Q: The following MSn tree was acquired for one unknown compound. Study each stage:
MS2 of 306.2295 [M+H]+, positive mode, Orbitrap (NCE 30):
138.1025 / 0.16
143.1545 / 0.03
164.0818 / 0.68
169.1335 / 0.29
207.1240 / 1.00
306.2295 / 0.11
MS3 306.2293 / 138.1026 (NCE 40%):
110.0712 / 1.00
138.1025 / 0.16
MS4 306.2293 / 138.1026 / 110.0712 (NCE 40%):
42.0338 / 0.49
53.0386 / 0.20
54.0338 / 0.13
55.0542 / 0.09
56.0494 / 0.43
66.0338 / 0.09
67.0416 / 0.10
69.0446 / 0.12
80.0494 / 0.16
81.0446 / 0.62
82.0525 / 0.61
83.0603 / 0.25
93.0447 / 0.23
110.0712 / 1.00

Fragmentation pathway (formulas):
C16H28N5O+, minus C9H16N2O gives C7H12N3+, minus C2H4 gives C5H8N3+
Formula	C16H27N5O
Smiles	Cc1nn2c(c1C(=O)NCCN1CCCC(C)C1)NCCC2
